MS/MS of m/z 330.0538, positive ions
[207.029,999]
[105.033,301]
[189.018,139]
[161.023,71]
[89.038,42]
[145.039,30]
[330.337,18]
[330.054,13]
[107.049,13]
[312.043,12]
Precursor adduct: [M+H]+
Neutral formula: C17H12ClNO4
Which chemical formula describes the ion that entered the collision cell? C17H13ClNO4+
Fragmentation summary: 189.018 C10H5O4+; 161.023 C9H5O3+; 89.038 C7H5+
Rings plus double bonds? 12
Give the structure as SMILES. Cc1ccc(Cl)cc1NC(=O)c1cc2ccc(O)cc2oc1=O
Which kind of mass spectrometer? Orbitrap ID-X
Collision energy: stepped or merged NCE 20/30/60
